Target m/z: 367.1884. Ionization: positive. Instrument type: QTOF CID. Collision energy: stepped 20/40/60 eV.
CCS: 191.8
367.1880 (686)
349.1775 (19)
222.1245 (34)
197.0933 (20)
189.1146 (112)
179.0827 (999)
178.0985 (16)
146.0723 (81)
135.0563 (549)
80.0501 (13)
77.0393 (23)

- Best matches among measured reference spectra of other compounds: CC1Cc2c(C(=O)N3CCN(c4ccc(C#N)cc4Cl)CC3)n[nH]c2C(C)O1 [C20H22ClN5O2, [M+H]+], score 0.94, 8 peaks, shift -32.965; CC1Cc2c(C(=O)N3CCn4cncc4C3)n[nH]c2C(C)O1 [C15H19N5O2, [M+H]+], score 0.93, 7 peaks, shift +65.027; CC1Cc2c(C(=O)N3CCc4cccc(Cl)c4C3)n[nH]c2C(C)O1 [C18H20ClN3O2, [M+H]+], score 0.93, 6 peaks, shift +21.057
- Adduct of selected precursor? [M+H]+
- Neutral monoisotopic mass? 366.1804
- Formula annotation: C19H22N6O2
- Structure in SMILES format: CC1Cc2c(C(=O)N3CCN(c4cc(C#N)ccn4)CC3)n[nH]c2C(C)O1
